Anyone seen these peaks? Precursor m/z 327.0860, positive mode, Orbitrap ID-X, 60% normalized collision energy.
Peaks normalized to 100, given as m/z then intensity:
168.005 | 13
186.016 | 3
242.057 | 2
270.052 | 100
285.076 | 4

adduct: [M+H]+
neutral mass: 326.0790
precursor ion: C18H15O6+
fragments: 285.076 C16H13O5+; 270.052 C15H10O5+
neutral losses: C2H2O (ketene) to 285.076
formula: C18H14O6
rdbe: 12
class: Phenylpropanoids and polyketides / Flavonoids
groups: ester; phenol; methoxy; benzene ring
smiles: COc1c(OC(C)=O)cc(O)c2c(=O)cc(-c3ccccc3)oc12
name: 5-Hydroxy-7-acetoxy-8-methoxyflavone
